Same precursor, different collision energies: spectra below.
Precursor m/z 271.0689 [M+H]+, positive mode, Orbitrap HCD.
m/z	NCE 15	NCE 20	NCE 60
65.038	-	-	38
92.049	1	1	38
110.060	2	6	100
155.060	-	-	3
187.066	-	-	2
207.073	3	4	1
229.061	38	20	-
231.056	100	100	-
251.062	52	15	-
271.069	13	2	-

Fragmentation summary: 251.062 C12H9F2N2O2+; 231.056 C12H8FN2O2+; 92.049 C6H6N+
Formula: C12H9F3N2O2
SMILES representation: O=C(O)c1cn(Cc2ccccn2)cc1C(F)(F)F
